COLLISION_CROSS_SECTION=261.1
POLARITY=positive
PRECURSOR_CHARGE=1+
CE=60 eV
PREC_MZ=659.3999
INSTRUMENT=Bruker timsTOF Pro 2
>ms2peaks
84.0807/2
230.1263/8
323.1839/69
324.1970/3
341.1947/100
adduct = [2M+Na]+
formula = C17H26N4O2
precursor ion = C34H52N8NaO4+
diagnostic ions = 84.0807 = tetrahydropyridinium (piperidine type)
smiles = N1(C(=O)C2CC2C)CCCCC1C(=O)Nc1cc(CCC)[nH]n1
name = 1-(2-methylcyclopropanecarbonyl)-N-(5-propyl-1H-pyrazol-3-yl)piperidine-2-carboxamide
